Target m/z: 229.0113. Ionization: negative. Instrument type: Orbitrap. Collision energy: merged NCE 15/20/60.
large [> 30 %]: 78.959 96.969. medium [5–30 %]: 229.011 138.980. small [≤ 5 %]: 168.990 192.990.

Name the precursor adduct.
[M-H]-
What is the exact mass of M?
230.0192
Top-ranked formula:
C5H11O8P
Annotate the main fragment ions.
138.980 C2H4O5P-, 96.969 H2O4P-, 78.959 O3P-
What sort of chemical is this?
Organooxygen compounds / Carbohydrates and carbohydrate conjugates
NPClassifier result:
Carbohydrates > Saccharides
Structure, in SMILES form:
O=CC(O)C(O)C(O)COP(=O)(O)O
Can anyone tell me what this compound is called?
ribose-5-phosphate
